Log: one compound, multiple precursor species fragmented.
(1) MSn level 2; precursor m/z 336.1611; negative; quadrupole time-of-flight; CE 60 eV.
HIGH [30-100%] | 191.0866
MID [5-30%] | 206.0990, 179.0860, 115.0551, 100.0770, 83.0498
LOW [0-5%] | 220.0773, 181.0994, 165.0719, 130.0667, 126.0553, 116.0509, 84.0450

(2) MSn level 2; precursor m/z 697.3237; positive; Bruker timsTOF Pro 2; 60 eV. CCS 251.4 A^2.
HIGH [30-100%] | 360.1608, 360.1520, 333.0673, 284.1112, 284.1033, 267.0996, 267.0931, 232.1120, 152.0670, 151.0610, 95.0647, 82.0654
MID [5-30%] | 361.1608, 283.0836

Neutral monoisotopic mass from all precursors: 337.1684 from 336.1611 as [M-H]-; 337.1672 from 697.3237 as [2M+Na]+.
FORMULA: C21H23NO3
FRAGMENTS: from the [2M+Na]+ precursor, 284.1033 C18H15NNaO+; 267.0996 C15H16NaO3+; 232.1120 C17H14N+; 152.0670 C6H11NNaO2+; 82.0654 C5H8N+
SMILES: CC(CC(=O)O)CC(=O)N1Cc2ccccc2C(c2ccccc2)C1
